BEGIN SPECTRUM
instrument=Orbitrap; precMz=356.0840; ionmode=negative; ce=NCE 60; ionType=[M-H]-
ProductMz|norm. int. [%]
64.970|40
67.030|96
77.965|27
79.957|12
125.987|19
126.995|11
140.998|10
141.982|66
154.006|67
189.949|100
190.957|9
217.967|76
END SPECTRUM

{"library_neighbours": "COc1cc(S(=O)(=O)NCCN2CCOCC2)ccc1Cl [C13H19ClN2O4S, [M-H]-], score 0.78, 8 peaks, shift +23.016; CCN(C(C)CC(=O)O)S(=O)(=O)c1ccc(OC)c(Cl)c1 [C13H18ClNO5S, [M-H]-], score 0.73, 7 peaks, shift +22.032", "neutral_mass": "357.0914", "formula": "C15H20ClN3O3S", "rdbe": "7", "smiles": "CCCOc1cc(S(=O)(=O)NCCCn2ccnc2)ccc1Cl"}
